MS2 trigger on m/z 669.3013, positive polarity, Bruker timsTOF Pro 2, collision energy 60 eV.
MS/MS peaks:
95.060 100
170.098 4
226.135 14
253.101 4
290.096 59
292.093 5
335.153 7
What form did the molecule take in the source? [2M+H]+. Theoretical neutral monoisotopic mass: 334.1463. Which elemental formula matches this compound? C16H22N4O2S. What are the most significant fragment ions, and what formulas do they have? 226.135 C14H16N3+; 95.060 C5H7N2+. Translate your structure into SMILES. CN(C)S(=O)(=O)c1ccc2c(c1)N(Cc1nccn1C)CCC2. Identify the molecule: N,N-dimethyl-1-[(1-methyl-1H-imidazol-2-yl)methyl]-1,2,3,4-tetrahydroquinoline-7-sulfonamide.
